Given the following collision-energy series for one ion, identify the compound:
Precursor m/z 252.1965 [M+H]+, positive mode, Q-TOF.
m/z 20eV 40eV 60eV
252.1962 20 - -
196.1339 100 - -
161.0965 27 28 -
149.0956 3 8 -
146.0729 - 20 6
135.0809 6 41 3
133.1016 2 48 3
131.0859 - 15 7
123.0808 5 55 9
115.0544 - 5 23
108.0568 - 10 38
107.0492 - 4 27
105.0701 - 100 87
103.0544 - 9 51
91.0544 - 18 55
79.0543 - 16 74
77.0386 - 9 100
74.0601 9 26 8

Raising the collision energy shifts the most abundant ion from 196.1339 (C11H18NO2+) to 77.0386 (C6H5+).
What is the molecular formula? C15H25NO2. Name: 1-(tert-butylamino)-3-(3,5-dimethylphenoxy)propan-2-ol. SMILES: Cc1cc(C)cc(OCC(O)CNC(C)(C)C)c1.
